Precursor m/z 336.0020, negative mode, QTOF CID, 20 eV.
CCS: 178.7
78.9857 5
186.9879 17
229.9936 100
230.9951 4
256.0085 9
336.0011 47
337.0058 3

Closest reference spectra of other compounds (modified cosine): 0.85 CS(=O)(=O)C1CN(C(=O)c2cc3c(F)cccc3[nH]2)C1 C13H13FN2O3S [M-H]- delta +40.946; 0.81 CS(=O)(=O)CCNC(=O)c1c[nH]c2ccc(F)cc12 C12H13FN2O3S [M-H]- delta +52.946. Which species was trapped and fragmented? [M-H]-. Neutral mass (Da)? 337.0096. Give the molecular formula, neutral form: C10H16BrN3O3S. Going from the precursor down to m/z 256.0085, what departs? CH4O2S. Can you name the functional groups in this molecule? amide; sulfone; pyrazole; aryl bromide. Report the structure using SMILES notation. CC(C)c1n[nH]c(C(=O)NCCS(C)(=O)=O)c1Br.
